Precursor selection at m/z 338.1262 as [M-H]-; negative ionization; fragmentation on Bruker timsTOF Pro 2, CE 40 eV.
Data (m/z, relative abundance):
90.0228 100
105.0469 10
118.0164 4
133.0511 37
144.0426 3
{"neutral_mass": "339.1331", "formula": "C17H17N5O3", "rdbe": "12", "smiles": "Cn1nnc2cc(C(=O)NCc3ccc4c(c3)OCCCO4)cnc21"}
